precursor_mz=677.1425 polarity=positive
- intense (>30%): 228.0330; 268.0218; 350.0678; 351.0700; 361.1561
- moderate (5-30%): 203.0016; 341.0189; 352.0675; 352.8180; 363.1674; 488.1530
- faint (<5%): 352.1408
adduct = [2M+Na]+
neutral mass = 327.0777
formula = C14H17NO6S
fragments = 350.0678 C14H17NNaO6S+, 228.0330 C9H10NO4S+, 203.0016 C7H7O5S+
groups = carboxylic acid, sulfonamide, furan
smiles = O=S(=O)(NC(C)Cc1ccco1)c1c(C)oc(C)c1C(=O)O
instrument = Bruker timsTOF Pro 2
collision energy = 60 eV
ccs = 289.1
